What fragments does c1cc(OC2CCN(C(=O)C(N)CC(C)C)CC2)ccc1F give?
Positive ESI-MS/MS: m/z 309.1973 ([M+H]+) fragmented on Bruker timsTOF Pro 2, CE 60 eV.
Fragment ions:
67.054  0.07
82.066  0.11
84.081  1.00
86.097  0.78
95.029  0.04
97.043  0.02
103.053  0.03
125.040  0.03
Ion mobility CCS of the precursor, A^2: 180.3
